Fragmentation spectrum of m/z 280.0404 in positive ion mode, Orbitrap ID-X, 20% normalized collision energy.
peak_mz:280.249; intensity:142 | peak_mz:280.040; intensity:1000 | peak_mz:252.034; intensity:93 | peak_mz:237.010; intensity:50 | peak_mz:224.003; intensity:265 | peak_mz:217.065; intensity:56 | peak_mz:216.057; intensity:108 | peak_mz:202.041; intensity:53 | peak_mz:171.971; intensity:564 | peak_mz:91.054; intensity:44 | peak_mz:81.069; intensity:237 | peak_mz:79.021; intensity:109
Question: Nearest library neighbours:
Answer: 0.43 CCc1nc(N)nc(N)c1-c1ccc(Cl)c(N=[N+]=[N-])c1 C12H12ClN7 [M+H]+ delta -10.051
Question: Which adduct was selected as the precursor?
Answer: [M+H-H2O]+
Question: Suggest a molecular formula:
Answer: C13H13Cl2N3O
Question: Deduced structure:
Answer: OC1(Cc2cn(-c3ccc(Cl)c(Cl)c3)nn2)CCC1
